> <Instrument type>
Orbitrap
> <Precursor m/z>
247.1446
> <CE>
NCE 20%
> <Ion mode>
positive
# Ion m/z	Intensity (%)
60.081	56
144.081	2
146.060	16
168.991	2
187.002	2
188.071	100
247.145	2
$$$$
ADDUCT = [M]+
FORMULA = C14H19N2O2+
FRAGMENTS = 188.071 C11H10NO2+, 60.081 C3H10N+
NP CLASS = Alkaloids / Tryptophan alkaloids
GROUPS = carboxylic acid, quaternary ammonium, benzene ring, indole
NAME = Hypaphorine
SMILES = C[N+](C)(C)C(Cc1c[nH]c2ccccc12)C(=O)O
REPORTED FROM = Erythrina suberosa, Pisolithus tinctorius, Pisolithus arhizus, Erythrina verna, among others
